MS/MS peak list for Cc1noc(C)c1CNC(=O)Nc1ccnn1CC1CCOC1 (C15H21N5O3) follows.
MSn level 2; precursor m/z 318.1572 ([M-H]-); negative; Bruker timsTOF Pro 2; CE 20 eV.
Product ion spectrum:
High (above 30% of base peak): 166.098 [C8H12N3O-]
Mid (5-30%): 82.041 [C3H4N3-] / 136.088 [C7H10N3-] / 148.087 [C8H10N3-] / 318.158 [C15H20N5O3-]
Ion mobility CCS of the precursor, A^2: 179.7
